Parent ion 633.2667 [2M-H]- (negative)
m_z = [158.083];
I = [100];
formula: C16H19N3O4
fragments: 158.083 C7H12NO3-
rdbe: 9
smiles: O=C(O)CN(C(=O)Cc1cnn2ccccc12)C1CCOCC1
instrument: Bruker timsTOF Pro 2
collision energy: 60 eV
ccs: 242.8
